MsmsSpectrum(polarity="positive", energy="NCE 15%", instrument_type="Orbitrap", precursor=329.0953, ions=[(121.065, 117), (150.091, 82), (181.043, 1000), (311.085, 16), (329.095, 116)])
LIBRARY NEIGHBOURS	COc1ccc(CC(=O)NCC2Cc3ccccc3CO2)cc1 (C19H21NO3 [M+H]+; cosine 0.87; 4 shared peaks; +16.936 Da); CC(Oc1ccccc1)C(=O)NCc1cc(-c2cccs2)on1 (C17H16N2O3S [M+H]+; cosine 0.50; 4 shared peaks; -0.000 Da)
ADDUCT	[M+H]+
NEUTRAL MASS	328.0882
FORMULA	C17H16N2O3S
PRECURSOR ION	C17H17N2O3S+
FRAGMENTS	181.043 C8H9N2OS+; 150.091 C9H12NO+; 121.065 C8H9O+
DIAGNOSTIC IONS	121.065 = methoxybenzyl
GROUPS	amide, methoxy, benzene ring, thiophene
SMILES	COc1ccc(CC(=O)NCc2cc(-c3cccs3)on2)cc1
